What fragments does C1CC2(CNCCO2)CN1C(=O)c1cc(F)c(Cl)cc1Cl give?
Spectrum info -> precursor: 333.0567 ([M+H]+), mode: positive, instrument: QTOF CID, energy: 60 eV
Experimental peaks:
intense [over 30%]	162.9517 [C6H2Cl2F+] 190.9501
moderate [5 to 30%]	126.9747 [C6HClF+] 127.9833 [C6H2ClF+] 142.9457
faint [up to 5%]	74.0608 [C3H8NO+] 107.9767
